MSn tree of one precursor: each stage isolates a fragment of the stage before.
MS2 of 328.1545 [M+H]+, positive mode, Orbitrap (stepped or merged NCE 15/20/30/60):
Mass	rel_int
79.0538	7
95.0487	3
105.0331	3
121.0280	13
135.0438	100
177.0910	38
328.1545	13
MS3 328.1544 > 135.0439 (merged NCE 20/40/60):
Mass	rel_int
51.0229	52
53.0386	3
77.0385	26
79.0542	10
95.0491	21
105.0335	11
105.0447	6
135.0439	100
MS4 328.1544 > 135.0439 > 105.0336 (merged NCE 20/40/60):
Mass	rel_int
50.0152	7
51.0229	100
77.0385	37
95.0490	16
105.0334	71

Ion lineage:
C19H22NO4+ -(C11H15NO2)-> C8H7O2+ -(CH2O)-> C7H5O+
formula	C19H21NO4
smiles	CCCCOc1ccc(C(=O)NCc2ccc3c(c2)OCO3)cc1
